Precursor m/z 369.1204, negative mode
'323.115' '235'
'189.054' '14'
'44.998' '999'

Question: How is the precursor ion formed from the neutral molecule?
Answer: [M+HCOO]-
Question: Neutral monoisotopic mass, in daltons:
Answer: 324.1222
Question: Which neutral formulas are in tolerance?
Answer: C17H16N4O3 (-0.1 ppm), C15H18F2N4S (+0.5 ppm), C12H25ClN4S2 (+4.0 ppm), C10H13FN10O2 (+4.6 ppm); 25 CHNOPSFCl formulas within 5 ppm
Question: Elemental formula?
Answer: C17H16N4O3
Question: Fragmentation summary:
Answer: 323.115 C17H15N4O3-
Question: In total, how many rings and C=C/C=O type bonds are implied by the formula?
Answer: 12
Question: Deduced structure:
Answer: c1c(C(=O)NCc2ccc(C(N)=O)cc2)c(-c2ccoc2)nn1C
Question: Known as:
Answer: N-[(4-carbamoylphenyl)methyl]-3-(furan-3-yl)-1-methyl-1H-pyrazole-4-carboxamide
Question: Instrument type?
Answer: Orbitrap ID-X
Question: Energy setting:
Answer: 15% (normalized)
